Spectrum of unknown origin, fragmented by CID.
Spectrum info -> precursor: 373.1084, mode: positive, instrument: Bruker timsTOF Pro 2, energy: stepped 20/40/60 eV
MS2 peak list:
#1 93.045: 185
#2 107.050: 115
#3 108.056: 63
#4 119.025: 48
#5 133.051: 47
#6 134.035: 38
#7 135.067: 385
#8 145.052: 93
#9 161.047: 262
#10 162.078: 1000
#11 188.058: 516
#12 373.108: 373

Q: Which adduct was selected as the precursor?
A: [M+H]+
Q: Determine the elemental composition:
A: C16H16N6O3S
Q: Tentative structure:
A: CS(=O)(=O)c1ccc(CNC(=O)Nc2cccnc2-n2cncn2)cc1
Q: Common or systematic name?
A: 3-[(4-methanesulfonylphenyl)methyl]-1-[2-(1H-1,2,4-triazol-1-yl)pyridin-3-yl]urea
